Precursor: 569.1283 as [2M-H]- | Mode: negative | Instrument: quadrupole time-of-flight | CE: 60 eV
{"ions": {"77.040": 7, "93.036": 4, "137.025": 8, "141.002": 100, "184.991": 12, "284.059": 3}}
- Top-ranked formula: C12H15NO5S
- Annotated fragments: 184.991 C7H5O4S-, 141.002 C6H5O2S-, 93.036 C6H5O-, 77.040 C6H5-
- What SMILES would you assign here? OC(=O)c1ccc(S(=O)(=O)N2CC(O)(CC)C2)cc1
